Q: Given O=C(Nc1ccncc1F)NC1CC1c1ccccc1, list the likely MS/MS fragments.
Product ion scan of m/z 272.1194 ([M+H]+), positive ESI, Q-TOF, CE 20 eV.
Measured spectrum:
high (over 30%): 113.052 [C5H6FN2+]
mid (5 to 30%): 139.031 [C6H4FN2O+] 272.120 [C15H15FN3O+]
low (up to 5%): 134.098
Ion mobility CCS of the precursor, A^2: 164.2
